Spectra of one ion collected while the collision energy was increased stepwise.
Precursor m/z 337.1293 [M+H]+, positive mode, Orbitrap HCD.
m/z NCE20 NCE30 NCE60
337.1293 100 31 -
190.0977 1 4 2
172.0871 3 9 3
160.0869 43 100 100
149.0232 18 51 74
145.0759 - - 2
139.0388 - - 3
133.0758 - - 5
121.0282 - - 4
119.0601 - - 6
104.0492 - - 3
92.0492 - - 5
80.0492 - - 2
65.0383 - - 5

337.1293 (C18H17N4O3+) is most intense at low collision energy but is overtaken by 160.0869 (C9H10N3+) at high collision energy.
1. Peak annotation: 160.0869 C9H10N3+; 149.0232 C8H5O3+
2. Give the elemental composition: C18H16N4O3
3. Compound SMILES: Cc1cc2ncc3c(n2n1)CCN(C(=O)c1ccc2c(c1)OCO2)C3
